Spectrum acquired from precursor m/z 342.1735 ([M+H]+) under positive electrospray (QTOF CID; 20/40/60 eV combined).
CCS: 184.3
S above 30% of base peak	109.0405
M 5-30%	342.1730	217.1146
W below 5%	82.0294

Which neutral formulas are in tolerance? C20H24ClN3 (+1.0 ppm), C12H28ClN5O2S (+2.9 ppm), C18H20FN5O (+3.0 ppm), C13H20F5N5 (+6.8 ppm), C17H24FNO5 (+7.0 ppm); 37 CHNOPSFCl formulas within 10 ppm
Q: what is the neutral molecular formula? C18H20FN5O
Structure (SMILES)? C1CN(c2ccc(C#N)cc2F)CCC1CNC(=O)c1cnn(C)c1
